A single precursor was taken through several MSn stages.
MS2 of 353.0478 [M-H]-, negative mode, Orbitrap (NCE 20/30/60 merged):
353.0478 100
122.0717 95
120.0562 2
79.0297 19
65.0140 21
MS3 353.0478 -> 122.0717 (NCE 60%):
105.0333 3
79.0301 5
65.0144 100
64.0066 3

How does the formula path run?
C14H14ClN4O3S- -(C8H6ClNO3S)-> C6H8N3-
{"formula": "C14H15ClN4O3S", "smiles": "Cc1ccc(Cl)cc1NC(=O)c1cc2n(n1)CCN(C)S2(=O)=O"}
